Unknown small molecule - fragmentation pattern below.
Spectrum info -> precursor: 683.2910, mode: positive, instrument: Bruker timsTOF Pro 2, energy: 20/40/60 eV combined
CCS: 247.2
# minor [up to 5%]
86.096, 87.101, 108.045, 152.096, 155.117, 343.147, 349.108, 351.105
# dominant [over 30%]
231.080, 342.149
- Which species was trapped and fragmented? [2M+H]+
- Which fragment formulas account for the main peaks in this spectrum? 155.117 C8H15N2O+
- Best-fit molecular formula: C15H23N3O4S
- How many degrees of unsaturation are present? 6
- Inferred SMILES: CS(=O)(=O)Nc1ccc(OCCNC(=O)NC2CCCC2)cc1
